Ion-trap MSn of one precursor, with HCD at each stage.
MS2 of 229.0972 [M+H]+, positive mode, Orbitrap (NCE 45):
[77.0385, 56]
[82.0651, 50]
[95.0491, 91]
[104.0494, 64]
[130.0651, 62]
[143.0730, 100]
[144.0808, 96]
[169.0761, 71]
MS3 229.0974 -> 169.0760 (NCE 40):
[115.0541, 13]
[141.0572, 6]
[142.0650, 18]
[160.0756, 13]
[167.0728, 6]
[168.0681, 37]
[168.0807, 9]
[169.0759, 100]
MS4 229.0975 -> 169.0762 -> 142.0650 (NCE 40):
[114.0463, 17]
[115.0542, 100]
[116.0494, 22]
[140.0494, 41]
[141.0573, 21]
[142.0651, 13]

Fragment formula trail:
C13H13N2O2+ -(C2H4O2)-> C11H9N2+ -(CHN)-> C10H8N+
formula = C13H12N2O2
smiles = O=C(O)c1cnn(-c2ccccc2)c1C1CC1
